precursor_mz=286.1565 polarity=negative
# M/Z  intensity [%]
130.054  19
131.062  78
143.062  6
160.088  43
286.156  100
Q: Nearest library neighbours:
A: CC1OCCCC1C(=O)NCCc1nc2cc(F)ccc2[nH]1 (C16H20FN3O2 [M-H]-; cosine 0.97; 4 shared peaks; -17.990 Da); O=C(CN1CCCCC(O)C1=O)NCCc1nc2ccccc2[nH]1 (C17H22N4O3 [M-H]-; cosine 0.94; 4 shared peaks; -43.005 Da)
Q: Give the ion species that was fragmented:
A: [M-H]-
Q: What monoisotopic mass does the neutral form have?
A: 287.1634
Q: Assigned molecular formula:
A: C16H21N3O2
Q: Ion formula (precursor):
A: C16H20N3O2-
Q: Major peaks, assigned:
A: 160.088 C9H10N3-, 143.062 C9H7N2-, 131.062 C8H7N2-, 130.054 C8H6N2-
Q: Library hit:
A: N-[2-(1H-1,3-benzodiazol-2-yl)ethyl]-2-methyloxane-3-carboxamide
Q: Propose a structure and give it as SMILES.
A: CC1OCCCC1C(=O)NCCc1nc2ccccc2[nH]1
Q: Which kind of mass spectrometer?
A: Bruker timsTOF Pro 2
Q: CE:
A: stepped 20/40/60 eV
Q: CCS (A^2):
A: 171.0
